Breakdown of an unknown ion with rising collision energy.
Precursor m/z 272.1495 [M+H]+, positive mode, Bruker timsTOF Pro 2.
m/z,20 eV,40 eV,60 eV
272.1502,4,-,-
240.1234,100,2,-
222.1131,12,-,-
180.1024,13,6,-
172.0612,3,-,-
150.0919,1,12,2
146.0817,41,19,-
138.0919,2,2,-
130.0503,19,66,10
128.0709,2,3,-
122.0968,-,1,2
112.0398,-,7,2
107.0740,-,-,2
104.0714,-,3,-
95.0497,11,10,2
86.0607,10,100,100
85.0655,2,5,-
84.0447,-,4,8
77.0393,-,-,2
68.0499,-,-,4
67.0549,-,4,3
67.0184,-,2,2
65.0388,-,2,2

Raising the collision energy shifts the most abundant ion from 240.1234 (C12H18NO4+) to 86.0607 (C4H8NO+).
Question: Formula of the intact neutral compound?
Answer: C13H21NO5
Question: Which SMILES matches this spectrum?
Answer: O1CCN(C(=O)CC2(OC)CCC2)C(CC(=O)O)C1
